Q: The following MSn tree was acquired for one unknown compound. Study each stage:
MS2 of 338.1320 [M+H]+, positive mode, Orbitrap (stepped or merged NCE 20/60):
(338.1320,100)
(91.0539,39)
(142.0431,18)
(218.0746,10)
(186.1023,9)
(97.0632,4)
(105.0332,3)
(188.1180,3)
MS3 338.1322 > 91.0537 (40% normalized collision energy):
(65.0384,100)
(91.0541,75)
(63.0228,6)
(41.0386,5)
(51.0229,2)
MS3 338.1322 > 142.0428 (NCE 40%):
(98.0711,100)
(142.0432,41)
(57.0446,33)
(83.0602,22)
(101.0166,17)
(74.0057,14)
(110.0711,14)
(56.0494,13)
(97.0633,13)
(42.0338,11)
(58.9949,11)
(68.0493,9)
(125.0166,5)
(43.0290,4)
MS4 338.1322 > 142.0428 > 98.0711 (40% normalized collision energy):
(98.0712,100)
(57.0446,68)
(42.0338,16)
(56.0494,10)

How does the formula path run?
C19H20N3OS+ -(C12H13N3OS)-> C7H7+
C19H20N3OS+ -(C14H12O)-> C5H8N3S+ -(CS)-> C4H8N3+
What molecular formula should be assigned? C19H19N3OS
Write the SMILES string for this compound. Cn1c(CCc2ccccc2)nnc1SCC(=O)c1ccccc1
State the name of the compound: 2-{[4-methyl-5-(2-phenylethyl)-4H-1,2,4-triazol-3-yl]sulfanyl}-1-phenylethanone
